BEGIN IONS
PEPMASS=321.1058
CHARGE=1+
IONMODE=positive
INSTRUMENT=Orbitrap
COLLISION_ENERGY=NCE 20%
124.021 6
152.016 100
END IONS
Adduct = [M+H]+
Neutral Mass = 320.0983
Formula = C19H16N2OS
Smiles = O=C(CSc1ccccn1)N(c1ccccc1)c1ccccc1
Name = N,N-diphenyl-2-(2-pyridinylsulfanyl)acetamide
